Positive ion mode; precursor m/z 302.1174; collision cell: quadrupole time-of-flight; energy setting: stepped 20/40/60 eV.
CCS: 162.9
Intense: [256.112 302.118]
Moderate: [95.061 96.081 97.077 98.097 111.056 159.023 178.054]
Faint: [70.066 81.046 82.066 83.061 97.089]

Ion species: [M+H]+
Neutral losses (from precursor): CH2O2 (formic acid (or H2O + CO)) to 256.112
Neutral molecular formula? C12H19N3O4S
Any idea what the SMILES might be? Cc1cnn(C)c1S(=O)(=O)N1CCCC(C)C1C(=O)O
Best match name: 1-[(1,4-dimethyl-1H-pyrazol-5-yl)sulfonyl]-3-methylpiperidine-2-carboxylic acid
